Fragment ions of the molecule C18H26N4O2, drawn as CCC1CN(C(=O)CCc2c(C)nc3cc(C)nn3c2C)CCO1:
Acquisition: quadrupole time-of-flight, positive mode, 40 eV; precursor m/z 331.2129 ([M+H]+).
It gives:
174.1034:100%, 216.1138:31%, 331.2139:12%, 176.0833:6%, 116.1078:5%, 133.0772:3%,
176.1193:3%, 218.1294:2%
CCS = 185.2
